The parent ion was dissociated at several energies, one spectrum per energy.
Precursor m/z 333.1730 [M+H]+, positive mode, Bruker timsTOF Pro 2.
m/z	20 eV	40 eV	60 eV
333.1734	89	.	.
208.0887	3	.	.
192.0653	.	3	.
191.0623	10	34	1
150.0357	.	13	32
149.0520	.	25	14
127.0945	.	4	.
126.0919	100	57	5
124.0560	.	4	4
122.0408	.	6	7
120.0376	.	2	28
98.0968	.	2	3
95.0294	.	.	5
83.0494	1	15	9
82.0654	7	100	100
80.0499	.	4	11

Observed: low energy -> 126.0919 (C7H12NO+) base peak; high energy -> 82.0654 (C5H8N+) base peak.
1. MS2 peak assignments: 191.0623 C10H8FN2O+; 150.0357 C8H5FNO+; 149.0520 C8H6FN2+; 126.0919 C7H12NO+; 83.0494 C5H7O+; 82.0654 C5H8N+; 80.0499 C5H6N+
2. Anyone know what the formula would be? C17H21FN4O2
3. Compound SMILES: Cc1nc(C(NC(=O)CC2CCNCC2)c2ccccc2F)no1
4. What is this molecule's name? N-[(2-fluorophenyl)(5-methyl-1,2,4-oxadiazol-3-yl)methyl]-2-(piperidin-4-yl)acetamide
